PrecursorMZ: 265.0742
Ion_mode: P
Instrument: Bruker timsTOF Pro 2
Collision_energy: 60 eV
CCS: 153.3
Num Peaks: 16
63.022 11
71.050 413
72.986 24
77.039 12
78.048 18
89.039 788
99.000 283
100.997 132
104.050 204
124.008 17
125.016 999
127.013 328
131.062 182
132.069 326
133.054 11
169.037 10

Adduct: [M+H]+
Fragments: 125.016 C7H6Cl+, 89.039 C7H5+, 71.050 C4H7O+
Formula: C13H13ClN2O2
Groups: benzene ring; aryl chloride
Smiles: Clc1ccccc1Cc1noc(C2CCCO2)n1
